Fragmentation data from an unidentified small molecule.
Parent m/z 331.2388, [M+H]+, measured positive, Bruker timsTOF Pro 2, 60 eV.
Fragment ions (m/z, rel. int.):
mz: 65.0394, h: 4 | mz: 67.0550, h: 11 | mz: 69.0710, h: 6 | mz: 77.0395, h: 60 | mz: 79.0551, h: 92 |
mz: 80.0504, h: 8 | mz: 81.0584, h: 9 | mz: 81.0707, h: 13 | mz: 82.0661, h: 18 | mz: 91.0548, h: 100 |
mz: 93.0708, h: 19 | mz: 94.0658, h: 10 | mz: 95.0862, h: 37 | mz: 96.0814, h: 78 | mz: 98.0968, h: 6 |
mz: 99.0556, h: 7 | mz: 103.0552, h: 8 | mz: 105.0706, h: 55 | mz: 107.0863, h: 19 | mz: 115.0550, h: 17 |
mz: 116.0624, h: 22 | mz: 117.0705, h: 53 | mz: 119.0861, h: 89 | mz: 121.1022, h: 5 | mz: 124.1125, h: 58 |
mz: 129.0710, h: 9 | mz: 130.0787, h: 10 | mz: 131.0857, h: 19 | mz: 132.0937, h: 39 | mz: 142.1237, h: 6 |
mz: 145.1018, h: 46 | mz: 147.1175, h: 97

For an [M+H]+ ion, the uncharged species has mass 331.2388 - 1.0073 = 330.2315 Da.
The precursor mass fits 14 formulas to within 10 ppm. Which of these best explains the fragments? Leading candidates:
C20H30N2O2 +2.4 ppm, 100%
C13H27FN8O +7.1 ppm, 85%
C15H28F2N6 -8.6 ppm, 85%
Annotation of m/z 142.1237 as C8H16NO+ requires C20H30N2O2; C15H28F2N6 cannot supply it.
The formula C20H30N2O2 best accounts for the observed fragments, at +2.4 ppm and RDBE 7.
Peak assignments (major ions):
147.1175 C11H15+, loss of C9H16N2O2
119.0861 C9H11+, loss of C11H20N2O2
96.0814 C6H10N+, loss of C14H21NO2
91.0548 C7H7+, loss of C13H24N2O2; benzyl/tropylium
79.0551 C6H7+, loss of C14H24N2O2
Rough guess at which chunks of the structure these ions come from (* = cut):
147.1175 *CCc1c(C)cc(C)cc1C
119.0861 *c1c(C)cc(C)cc1C
The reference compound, Cc1cc(C)c(CCNC(=O)N2CCC(O)CC23CCC3)c(C)c1, has the formula C20H30N2O2.
